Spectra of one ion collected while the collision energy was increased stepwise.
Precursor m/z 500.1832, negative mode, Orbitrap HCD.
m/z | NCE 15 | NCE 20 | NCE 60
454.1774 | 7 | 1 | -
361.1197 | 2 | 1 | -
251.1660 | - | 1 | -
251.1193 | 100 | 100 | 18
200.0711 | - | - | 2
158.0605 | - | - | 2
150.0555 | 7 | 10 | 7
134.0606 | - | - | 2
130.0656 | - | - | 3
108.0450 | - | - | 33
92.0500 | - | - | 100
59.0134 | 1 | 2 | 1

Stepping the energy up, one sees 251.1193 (C16H15N2O-) lose its lead to 92.0500 (C6H6N-).
1. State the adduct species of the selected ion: [M+HCOO]-
2. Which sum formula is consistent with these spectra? C27H25N3O4
3. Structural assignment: CC(=O)N1CC(C(=O)N2c3ccccc3CCC2C(=O)Nc2ccccc2)Oc2ccccc21
